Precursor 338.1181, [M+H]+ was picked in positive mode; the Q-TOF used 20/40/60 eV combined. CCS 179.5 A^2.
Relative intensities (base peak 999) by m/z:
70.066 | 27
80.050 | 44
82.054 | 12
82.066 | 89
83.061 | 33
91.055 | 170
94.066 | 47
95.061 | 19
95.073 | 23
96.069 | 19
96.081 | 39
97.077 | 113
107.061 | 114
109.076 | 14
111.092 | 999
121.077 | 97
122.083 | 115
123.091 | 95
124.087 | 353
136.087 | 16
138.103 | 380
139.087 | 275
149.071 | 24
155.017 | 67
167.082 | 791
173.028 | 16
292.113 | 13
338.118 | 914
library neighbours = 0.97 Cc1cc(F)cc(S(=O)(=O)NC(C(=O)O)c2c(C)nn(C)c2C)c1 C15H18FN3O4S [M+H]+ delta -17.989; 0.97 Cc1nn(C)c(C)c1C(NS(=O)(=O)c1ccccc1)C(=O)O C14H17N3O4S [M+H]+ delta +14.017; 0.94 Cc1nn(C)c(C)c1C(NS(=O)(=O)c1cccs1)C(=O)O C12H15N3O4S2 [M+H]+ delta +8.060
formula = C15H19N3O4S
fragments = 167.082 C8H11N2O2+, 138.103 C7H12N3+, 111.092 C6H11N2+
groups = carboxylic acid, sulfonamide, benzene ring, pyrazole
smiles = c1(C)c(C(NS(=O)(=O)c2ccc(C)cc2)C(=O)O)c(C)nn1C
